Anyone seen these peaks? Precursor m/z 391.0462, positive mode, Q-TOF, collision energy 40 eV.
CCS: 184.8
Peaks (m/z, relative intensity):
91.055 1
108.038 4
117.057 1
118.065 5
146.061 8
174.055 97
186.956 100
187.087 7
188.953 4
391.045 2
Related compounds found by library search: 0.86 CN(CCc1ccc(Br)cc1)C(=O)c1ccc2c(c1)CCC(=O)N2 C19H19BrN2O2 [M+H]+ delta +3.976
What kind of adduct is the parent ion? [M+H]+
What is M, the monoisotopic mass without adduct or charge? 390.0379
Give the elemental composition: C18H16BrFN2O2
Total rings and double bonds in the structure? 11
Can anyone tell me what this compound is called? N-[(5-bromo-2-fluorophenyl)methyl]-N-methyl-2-oxo-1,2,3,4-tetrahydroquinoline-6-carboxamide
Translate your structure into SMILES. O=C(c1ccc2c(c1)CCC(=O)N2)N(C)Cc1cc(Br)ccc1F
